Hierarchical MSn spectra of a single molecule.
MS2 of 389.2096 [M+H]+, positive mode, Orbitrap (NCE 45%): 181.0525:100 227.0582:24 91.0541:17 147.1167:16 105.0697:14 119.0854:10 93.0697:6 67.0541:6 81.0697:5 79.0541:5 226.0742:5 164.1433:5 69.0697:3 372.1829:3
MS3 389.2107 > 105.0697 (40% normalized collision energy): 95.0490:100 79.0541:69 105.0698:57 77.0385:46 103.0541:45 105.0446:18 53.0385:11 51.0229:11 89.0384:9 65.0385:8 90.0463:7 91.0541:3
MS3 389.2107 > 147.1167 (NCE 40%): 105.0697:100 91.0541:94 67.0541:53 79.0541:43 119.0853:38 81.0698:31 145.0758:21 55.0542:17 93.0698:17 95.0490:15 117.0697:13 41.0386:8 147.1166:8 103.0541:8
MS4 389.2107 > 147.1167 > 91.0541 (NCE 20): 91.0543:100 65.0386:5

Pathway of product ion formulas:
C21H30ClN4O+ -(C13H21ClN4O)-> C8H9+
C21H30ClN4O+ -(C10H15ClN4O)-> C11H15+ -(C4H8)-> C7H7+
1. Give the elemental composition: C21H29ClN4O
2. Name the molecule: 1'-[5-chloro-6-(pyrrolidin-1-yl)pyridine-2-carbonyl]-8-azaspiro[bicyclo[3.2.1]octane-3,2'-piperidine]
3. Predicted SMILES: O=C(c1ccc(Cl)c(N2CCCC2)n1)N1CCCCC12CC1CCC(C2)N1
